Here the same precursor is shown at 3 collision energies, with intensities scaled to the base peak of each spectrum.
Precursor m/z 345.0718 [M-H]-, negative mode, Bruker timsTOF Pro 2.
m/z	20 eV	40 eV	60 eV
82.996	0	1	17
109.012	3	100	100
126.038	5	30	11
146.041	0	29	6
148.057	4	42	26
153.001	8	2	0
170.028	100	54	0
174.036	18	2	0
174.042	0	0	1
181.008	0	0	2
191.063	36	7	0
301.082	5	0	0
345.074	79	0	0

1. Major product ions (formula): 191.063 C10H8FN2O-, 174.036 C10H5FNO-, 170.028 C7H8NO2S-, 148.057 C9H7FN-, 146.041 C9H5FN-, 126.038 C6H8NS-, 82.996 C4H3S-
2. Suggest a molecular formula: C17H15FN2O3S
3. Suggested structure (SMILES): O=C(O)CC(NC(=O)Cc1c[nH]c2cc(F)ccc12)c1cccs1
4. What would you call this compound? 3-[2-(6-fluoro-1H-indol-3-yl)acetamido]-3-(thiophen-2-yl)propanoic acid
